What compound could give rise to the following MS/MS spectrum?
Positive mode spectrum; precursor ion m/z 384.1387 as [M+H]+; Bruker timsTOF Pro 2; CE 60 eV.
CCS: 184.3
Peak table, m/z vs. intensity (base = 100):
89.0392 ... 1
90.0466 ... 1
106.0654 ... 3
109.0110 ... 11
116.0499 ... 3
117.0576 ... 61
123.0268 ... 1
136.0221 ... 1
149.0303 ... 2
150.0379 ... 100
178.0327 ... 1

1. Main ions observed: 150.0379 C8H8NS+; 117.0576 C8H7N+; 109.0110 C6H5S+; 106.0654 C7H8N+
2. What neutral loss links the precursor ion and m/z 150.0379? C12H14N2O3
3. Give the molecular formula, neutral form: C20H21N3O3S
4. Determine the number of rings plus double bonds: 12
5. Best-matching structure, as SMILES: O=C(CN1C(=O)CSc2ccccc21)Nc1ccccc1N1CCOCC1
6. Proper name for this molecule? N-[2-(morpholin-4-yl)phenyl]-2-(3-oxo-3,4-dihydro-2H-1,4-benzothiazin-4-yl)acetamide
